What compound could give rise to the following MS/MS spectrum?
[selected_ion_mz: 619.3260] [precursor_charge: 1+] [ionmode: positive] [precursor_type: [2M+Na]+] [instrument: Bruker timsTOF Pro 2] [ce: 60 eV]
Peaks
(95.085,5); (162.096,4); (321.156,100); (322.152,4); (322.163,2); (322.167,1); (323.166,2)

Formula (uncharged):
C18H22N2O2
Output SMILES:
CC(C)Nc1cccc(C(=O)NC(CO)c2ccccc2)c1
